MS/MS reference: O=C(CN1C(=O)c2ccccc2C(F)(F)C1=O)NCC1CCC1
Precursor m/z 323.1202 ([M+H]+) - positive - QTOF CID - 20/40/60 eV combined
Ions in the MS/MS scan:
MAJOR, 30-100% at m/z 130.029 [C8H4NO+] 182.042 [C9H6F2NO+] 192.046 [C10H7FNO2+] 210.037 [C10H6F2NO2+] 220.041 [C11H7FNO3+].
MODERATE, 5-30% at m/z 102.035 107.030 135.025 164.051 [C9H7FNO+] 238.031 [C11H6F2NO3+] 246.092 303.114 [C16H16FN2O3+].
